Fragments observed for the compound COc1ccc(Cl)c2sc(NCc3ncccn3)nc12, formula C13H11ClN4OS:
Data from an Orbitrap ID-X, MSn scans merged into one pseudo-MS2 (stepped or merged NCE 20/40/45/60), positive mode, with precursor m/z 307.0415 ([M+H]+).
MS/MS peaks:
96.003|8%;108.055|9%;122.006|5%;123.014|8%;127.018|5%;150.024|15%;151.008|10%;184.970|6%;184.993|40%;185.977|24%;187.993|8%;212.988|12%;213.996|5%;274.991|17%;292.018|10%;307.041|100%
